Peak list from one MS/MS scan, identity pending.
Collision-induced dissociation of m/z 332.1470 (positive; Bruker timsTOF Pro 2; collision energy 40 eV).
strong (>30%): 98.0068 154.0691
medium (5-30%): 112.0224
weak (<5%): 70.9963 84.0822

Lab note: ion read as [M+H]+, so M = 332.1470 - 1.0073 = 331.1397 Da.
Of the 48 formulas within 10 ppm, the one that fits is C14H25N3O2S2 (+2.7 ppm, RDBE 4).
Explaining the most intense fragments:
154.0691 C8H12NS+, loss of C6H14N2O2S
98.0068 C4H4NS+, loss of C10H22N2O2S
Cleavage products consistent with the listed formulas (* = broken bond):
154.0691 *Cc1csc(C(C)(C)C)n1
98.0068 *Cc1csc(*)n1
This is N-[(2-tert-butyl-1,3-thiazol-4-yl)methyl]-1-methanesulfonylpiperidin-4-amine (C14H25N3O2S2): C(NC1CCN(S(C)(=O)=O)CC1)c1csc(C(C)(C)C)n1
